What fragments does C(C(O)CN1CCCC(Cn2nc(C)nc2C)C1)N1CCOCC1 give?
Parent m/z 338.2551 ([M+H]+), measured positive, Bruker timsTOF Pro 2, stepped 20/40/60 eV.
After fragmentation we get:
peak 80.049 / 7 [C5H6N+]
peak 100.076 / 51 [C5H10NO+]
peak 110.097 / 18 [C7H12N+]
peak 135.056 / 36
peak 144.102 / 56 [C7H14NO2+]
peak 207.161 / 16 [C11H19N4+]
peak 251.187 / 35 [C13H23N4O+]
peak 338.255 / 100 [C17H32N5O2+]
CCS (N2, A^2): 182.6
